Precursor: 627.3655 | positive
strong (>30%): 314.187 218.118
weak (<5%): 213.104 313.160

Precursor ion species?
[2M+H]+
Enter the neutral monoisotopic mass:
313.1790
Write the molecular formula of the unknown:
C18H23N3O2
Proposed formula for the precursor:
C36H47N6O4+
RDBE:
9
Compound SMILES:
Cc1cc(C)n(Cc2ccc(C(=O)N3CCC(CO)C3)cc2)n1
MS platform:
Bruker timsTOF Pro 2
Which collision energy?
40 eV
Collision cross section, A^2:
242.8
